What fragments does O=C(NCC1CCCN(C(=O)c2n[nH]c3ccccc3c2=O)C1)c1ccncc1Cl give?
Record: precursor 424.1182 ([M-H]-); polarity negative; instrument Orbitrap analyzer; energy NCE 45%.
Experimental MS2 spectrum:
41.9984: 312
111.9962: 424
145.0409: 65
155.9859: 22
252.0909: 30
256.1090: 30
267.1248: 24
268.1091: 271
311.1148: 1000
311.1454: 20
424.1180: 124
